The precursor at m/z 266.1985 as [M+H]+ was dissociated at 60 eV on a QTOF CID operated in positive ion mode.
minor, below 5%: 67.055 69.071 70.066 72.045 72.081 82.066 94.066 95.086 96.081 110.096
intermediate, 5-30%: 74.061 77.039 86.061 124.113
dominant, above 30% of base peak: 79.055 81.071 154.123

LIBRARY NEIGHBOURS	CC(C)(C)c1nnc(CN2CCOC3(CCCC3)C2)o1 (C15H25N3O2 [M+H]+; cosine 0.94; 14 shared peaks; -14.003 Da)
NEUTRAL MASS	265.1903
CANDIDATE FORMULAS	C10H24FN5O2 (-0.7 ppm), C13H23N5O (+3.6 ppm), C12H27NO5 (+8.7 ppm), C10H27N5OS (-9.1 ppm); 6 CHNOPSFCl formulas within 10 ppm
FORMULA	C13H23N5O
FRAGMENTS	154.123 C9H16NO+; 124.113 C8H14N+; 86.061 C4H8NO+; 81.071 C6H9+; 79.055 C6H7+
GROUPS	tertiary amine, morpholine
SMILES	CCCn1nnnc1CN1CCOC2(CCCC2)C1
